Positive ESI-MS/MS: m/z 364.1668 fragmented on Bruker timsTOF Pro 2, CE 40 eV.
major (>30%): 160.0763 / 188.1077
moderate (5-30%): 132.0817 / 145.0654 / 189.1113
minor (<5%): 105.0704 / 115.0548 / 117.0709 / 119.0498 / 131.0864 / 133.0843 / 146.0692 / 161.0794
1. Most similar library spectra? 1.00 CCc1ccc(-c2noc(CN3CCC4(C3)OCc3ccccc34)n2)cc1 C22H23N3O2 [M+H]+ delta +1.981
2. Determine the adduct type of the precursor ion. [M+H]+
3. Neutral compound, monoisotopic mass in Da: 363.1583
4. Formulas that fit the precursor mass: C21H21N3O3 (+3.4 ppm), C11H19F2N9O3 (+4.5 ppm), C9H21F4N9S (+5.1 ppm), C13H28F3N3OS2 (-8.4 ppm); 66 CHNOPSFCl formulas within 10 ppm
5. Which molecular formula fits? C21H21N3O3
6. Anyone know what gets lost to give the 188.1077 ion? C9H8N2O2
7. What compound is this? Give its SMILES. COc1ccc(-c2noc(CN3CCC4(C3)OCc3ccccc34)n2)cc1
8. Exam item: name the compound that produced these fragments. 1'-{[3-(4-methoxyphenyl)-1,2,4-oxadiazol-5-yl]methyl}-3H-spiro[2-benzofuran-1,3'-pyrrolidine]
